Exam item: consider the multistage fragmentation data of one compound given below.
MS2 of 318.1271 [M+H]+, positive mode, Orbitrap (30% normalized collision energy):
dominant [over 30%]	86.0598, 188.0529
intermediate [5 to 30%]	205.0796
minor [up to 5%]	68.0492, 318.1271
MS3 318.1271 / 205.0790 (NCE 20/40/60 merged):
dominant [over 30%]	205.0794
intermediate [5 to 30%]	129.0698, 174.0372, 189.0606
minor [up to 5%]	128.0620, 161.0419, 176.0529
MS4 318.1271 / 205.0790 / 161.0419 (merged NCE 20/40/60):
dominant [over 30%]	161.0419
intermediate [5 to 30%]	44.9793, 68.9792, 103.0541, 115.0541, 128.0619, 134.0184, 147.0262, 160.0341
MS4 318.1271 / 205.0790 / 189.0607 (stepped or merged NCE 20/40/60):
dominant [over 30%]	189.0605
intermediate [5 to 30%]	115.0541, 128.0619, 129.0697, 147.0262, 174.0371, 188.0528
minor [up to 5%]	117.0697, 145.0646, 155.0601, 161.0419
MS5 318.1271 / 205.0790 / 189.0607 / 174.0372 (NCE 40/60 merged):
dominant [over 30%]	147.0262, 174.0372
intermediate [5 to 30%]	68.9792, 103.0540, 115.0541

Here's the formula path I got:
C16H20N3O2S+, minus C5H7NO2 gives C11H13N2S+, minus CH4N2 gives C10H9S+
C16H20N3O2S+, minus C5H7NO2 gives C11H13N2S+, minus H2N gives C11H11NS+, minus CH3 gives C10H8NS+
What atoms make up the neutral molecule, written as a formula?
C16H19N3O2S
Assigned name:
(2S,4R)-4-hydroxy-N-(4-(4-methylthiazol-5-yl)benzyl)pyrrolidine-2-carboxamide
What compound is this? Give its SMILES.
Cc1ncsc1-c1ccc(CNC(=O)C2CC(O)CN2)cc1
